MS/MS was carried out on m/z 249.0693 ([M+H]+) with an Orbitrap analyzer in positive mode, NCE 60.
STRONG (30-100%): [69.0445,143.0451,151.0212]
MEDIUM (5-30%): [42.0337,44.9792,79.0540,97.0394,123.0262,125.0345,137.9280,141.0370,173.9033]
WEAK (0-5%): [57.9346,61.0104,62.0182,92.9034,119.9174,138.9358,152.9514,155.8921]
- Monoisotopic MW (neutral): 248.0619
- Which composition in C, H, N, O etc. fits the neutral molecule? C12H12N2O2S
- Label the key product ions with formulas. 151.0212 C8H7OS+, 125.0345 C5H5N2O2+, 123.0262 C7H7S+, 97.0394 C4H5N2O+, 79.0540 C6H7+, 69.0445 C3H5N2+, 44.9792 CHS+
- Which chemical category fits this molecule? Carbonyl compounds
- Molecule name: Enoximone
- Assigned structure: CSc1ccc(C(=O)c2[nH]c(=O)[nH]c2C)cc1
